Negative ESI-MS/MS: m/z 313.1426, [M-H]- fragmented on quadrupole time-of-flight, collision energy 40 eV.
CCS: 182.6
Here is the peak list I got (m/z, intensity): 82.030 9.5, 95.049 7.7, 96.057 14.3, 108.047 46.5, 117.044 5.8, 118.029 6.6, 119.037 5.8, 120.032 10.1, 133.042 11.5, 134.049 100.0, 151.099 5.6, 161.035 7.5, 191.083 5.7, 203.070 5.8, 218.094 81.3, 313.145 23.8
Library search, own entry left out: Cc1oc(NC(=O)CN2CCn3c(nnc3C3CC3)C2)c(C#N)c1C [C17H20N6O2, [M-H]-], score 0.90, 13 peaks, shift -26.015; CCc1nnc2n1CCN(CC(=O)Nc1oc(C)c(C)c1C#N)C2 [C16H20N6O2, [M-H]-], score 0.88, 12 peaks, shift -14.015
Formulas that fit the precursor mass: C15H18N6O2 (+2.4 ppm), C15H26N2OS2 (+3.9 ppm), C20H20F2O (+5.3 ppm); 41 CHNOPSFCl formulas within 10 ppm
Composition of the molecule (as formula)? C15H18N6O2
Fragment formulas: 218.094 C11H12N3O2-; 133.042 C7H5N2O-; 108.047 C6H6NO-; 96.057 C4H6N3-; 82.030 C4H4NO-
Give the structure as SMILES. Cc1oc(NC(=O)CN2CCn3c(C)nnc3C2)c(C#N)c1C
